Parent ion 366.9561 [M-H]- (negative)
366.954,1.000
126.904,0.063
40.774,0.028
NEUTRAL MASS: 367.9633
FORMULA: C11H8F3IN2O
RDBE: 7
SMILES: Cc1cc(I)ccc1-n1[nH]c(C(F)(F)F)cc1=O
INSTRUMENT: Orbitrap ID-X
COLLISION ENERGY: NCE 20
